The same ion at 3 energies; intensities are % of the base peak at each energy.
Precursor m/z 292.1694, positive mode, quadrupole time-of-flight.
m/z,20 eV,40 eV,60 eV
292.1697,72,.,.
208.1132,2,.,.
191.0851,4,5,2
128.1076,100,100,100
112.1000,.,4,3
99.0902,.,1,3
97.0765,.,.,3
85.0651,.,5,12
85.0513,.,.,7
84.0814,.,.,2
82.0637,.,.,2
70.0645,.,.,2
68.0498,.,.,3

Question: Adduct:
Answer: [M+H]+
Question: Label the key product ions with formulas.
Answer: 128.1076 C7H14NO+; 85.0651 C5H9O+
Question: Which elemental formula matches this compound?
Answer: C12H25N3O3S
Question: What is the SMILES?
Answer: CCCCC(=O)NCCN1CCN(S(C)(=O)=O)CC1
